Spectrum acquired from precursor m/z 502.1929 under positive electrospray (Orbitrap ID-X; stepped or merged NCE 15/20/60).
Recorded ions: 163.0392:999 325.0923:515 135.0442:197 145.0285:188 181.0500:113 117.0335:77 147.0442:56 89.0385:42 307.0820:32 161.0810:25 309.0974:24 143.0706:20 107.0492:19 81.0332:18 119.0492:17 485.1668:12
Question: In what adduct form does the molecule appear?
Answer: [M+NH4]+
Question: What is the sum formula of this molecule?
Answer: C22H28O12
Question: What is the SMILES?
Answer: CC(COC1OC(COC(=O)C=Cc2ccc(O)c(O)c2)C(O)C(O)C1O)C1(O)COC(=O)C1
